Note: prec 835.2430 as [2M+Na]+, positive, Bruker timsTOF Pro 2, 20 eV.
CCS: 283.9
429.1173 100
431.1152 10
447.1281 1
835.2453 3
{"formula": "C18H22ClF3N2O3"}
